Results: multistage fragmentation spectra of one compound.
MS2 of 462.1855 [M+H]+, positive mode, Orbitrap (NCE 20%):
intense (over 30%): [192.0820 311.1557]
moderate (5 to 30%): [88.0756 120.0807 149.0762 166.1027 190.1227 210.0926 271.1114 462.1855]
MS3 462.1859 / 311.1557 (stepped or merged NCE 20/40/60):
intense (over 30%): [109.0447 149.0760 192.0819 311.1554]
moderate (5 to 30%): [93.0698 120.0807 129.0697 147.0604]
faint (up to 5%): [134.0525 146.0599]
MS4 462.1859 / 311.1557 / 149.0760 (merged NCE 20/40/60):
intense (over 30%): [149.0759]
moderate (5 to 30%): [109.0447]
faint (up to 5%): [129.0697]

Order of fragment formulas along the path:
C23H29FN3O4S+, minus C4H9NO3S gives C19H20FN2O+, minus C9H10N2O gives C10H10F+
formula: C23H28FN3O4S
smiles: O=C(NCc1ccccc1CS(=O)(=O)N1CCOCC1)N1CCCC1c1ccc(F)cc1
